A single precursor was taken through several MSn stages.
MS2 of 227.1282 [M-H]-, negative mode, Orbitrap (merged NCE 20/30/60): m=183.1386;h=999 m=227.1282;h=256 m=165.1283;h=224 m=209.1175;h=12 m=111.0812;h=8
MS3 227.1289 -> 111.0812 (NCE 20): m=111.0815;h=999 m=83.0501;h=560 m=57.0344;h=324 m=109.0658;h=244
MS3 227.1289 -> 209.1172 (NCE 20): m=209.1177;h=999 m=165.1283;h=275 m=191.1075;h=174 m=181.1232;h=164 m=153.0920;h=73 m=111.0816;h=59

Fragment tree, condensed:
C12H19O4- -(C5H8O3)-> C7H11O-
C12H19O4- -(H2O)-> C12H17O3-
1. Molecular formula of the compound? C12H20O4
2. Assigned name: Traumatic acid
3. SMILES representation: O=C(O)C=CCCCCCCCCC(=O)O
4. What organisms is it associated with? Meehania urticifolia
